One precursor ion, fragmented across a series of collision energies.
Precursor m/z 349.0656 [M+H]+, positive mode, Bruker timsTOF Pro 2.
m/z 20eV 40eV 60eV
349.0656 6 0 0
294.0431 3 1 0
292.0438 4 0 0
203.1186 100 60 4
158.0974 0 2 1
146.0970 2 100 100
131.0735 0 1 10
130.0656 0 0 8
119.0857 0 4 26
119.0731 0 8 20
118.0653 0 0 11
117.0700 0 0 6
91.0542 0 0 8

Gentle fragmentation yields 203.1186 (C12H15N2O+) as the main ion, while stronger fragmentation makes 146.0970 (C10H12N+) the main ion.
Which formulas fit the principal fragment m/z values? 203.1186 C12H15N2O+; 146.0970 C10H12N+; 119.0731 C8H9N+; 118.0653 C8H8N+
So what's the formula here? C15H17BrN4O
Identify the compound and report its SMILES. O=C1NCCC1Nc1ccc(CCn2cc(Br)cn2)cc1
Molecule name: 3-({4-[2-(4-bromo-1H-pyrazol-1-yl)ethyl]phenyl}amino)pyrrolidin-2-one
